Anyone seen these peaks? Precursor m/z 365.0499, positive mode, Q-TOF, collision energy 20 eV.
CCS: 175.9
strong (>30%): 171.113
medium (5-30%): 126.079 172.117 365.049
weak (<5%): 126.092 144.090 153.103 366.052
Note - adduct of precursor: [M+H]+
exact_mass_neutral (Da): 364.0415
Possible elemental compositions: C17H13FO6S (+2.6 ppm), C14H18Cl2N2O3S (+3.0 ppm), C9H18ClN2O9P (-3.4 ppm), C13H12F4N4S2 (-3.6 ppm), C9H18ClFN4O4S2 (-4.3 ppm); 165 CHNOPSFCl formulas within 10 ppm
Elemental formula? C14H18Cl2N2O3S
Formula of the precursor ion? C14H19Cl2N2O3S+
Rings/DBs: 6
Structure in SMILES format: NC(=O)C1(O)CCCN(CC[S+]([O-])c2cc(Cl)ccc2Cl)C1
